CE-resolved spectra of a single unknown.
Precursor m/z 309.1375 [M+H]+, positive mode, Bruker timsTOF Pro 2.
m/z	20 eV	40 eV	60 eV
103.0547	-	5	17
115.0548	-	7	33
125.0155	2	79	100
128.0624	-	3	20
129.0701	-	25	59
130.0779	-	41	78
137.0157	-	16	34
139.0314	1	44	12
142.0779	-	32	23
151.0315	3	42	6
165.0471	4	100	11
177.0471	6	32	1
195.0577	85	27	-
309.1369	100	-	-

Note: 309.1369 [C16H22ClN2O2+] is the top peak at low CE, replaced by 125.0155 [C7H6Cl+] once the energy is high.
FRAGMENTS	195.0577 C11H12ClO+; 177.0471 C11H10Cl+; 165.0471 C10H10Cl+; 151.0315 C9H8Cl+; 142.0779 C11H10+; 139.0314 C8H8Cl+; 137.0157 C8H6Cl+; 130.0779 C10H10+
FORMULA	C16H21ClN2O2
SMILES	NC1CCN(C(=O)C2(c3cccc(Cl)c3)CCOCC2)C1
